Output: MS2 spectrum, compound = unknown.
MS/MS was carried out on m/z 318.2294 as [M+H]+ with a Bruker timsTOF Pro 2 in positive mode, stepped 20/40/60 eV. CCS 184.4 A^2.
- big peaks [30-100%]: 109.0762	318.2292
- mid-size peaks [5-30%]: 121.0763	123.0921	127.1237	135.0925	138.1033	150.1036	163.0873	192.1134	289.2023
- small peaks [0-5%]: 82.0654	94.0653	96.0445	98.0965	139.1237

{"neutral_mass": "317.2216", "precursor_ion": "C17H28N5O+", "fragments": "289.2023 C16H25N4O+; 163.0873 C9H11N2O+; 150.1036 C8H12N3+; 138.1033 C7H12N3+; 127.1237 C7H15N2+; 123.0921 C7H11N2+; 121.0763 C7H9N2+; 109.0762 C6H9N2+", "formula": "C17H27N5O", "rdbe": "7", "groups": "amide, secondary amine, tertiary amine, piperazine, pyrrolidine, pyrazole", "smiles": "Cc1c(C2CNCC2C(=O)N2CCN(C3CC3)CC2)cnn1C"}
